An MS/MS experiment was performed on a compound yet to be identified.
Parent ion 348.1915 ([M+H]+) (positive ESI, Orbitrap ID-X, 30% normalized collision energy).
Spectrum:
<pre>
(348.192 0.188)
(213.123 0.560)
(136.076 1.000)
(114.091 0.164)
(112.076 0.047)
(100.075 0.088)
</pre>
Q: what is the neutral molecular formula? C18H25N3O4
Structure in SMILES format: COc1ccccc1N1CC(C(=O)NCC2CN(C)CCO2)CC1=O
